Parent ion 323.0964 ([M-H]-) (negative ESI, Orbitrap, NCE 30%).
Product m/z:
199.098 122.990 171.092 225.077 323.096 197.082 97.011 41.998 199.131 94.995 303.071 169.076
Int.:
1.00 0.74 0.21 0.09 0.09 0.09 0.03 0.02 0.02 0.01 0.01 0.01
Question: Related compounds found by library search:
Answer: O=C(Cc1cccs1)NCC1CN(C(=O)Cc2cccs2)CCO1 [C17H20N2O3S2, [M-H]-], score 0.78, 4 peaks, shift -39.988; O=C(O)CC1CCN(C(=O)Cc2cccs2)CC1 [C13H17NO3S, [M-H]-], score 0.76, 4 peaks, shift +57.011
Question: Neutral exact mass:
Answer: 324.1045
Question: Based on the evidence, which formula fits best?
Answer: C17H16N4OS
Question: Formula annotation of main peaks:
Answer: 225.077 C12H9N4O-, 199.098 C11H11N4-, 122.990 C6H3OS-
Question: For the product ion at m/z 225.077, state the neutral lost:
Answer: C5H6S
Question: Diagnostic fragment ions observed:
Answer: 41.998 = cyanate
Question: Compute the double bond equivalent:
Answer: 12
Question: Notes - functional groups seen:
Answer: amide, benzene ring, thiophene, imidazole
Question: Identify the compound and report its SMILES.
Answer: c1ccc(CC(=O)NN=C(C)c2ccc(-n3ccnc3)cc2)s1
Question: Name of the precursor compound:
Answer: N'-{1-[4-(1H-imidazol-1-yl)phenyl]ethylidene}-2-(2-thienyl)acetohydrazide
